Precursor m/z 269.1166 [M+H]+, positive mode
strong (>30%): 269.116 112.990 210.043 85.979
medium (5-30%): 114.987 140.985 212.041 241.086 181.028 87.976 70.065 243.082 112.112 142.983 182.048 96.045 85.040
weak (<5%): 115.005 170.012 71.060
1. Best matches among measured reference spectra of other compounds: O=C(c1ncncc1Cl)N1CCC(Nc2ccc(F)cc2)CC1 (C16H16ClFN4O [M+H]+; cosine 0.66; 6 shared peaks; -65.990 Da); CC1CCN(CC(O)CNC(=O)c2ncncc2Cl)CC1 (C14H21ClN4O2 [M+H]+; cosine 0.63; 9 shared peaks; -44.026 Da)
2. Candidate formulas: C12H17ClN4O (+0.9 ppm), C9H18ClFN4O2 (-3.4 ppm), C10H16N6OS (-4.9 ppm), C11H22Cl2N2O (-5.9 ppm); 24 CHNOPSFCl formulas within 10 ppm
3. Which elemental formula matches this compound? C12H17ClN4O
4. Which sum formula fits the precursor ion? C12H18ClN4O+
5. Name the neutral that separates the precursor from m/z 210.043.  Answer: C3H9N
6. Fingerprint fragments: 70.065 = pyrrolinium (proline/pyrrolidine immonium)
7. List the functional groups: amide; secondary amine; pyrrolidine; pyrimidine; aryl chloride
8. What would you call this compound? 5-chloro-N-propyl-N-(pyrrolidin-3-yl)pyrimidine-4-carboxamide
9. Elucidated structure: CCCN(C(=O)c1ncncc1Cl)C1CCNC1
10. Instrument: Bruker timsTOF Pro 2
11. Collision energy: stepped 20/40/60 eV
12. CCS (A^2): 160.3
